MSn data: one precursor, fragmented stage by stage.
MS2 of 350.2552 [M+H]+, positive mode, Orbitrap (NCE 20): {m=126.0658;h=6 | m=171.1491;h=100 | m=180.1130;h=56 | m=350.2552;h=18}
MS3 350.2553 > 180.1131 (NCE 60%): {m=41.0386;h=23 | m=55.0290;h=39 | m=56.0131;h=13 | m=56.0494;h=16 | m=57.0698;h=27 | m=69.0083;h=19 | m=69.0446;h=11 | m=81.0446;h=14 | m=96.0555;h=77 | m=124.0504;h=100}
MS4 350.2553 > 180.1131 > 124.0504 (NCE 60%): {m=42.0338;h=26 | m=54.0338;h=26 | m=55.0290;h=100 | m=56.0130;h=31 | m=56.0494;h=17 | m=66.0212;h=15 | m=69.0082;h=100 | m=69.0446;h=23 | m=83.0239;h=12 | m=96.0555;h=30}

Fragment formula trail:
C18H32N5O2+ -(C9H18N2O)-> C9H14N3O+ -(C4H8)-> C5H6N3O+
FORMULA: C18H31N5O2
SMILES: CCC(C)n1nc(NC(=O)N2CCCN(C(=O)C(C)C)CC2)cc1C
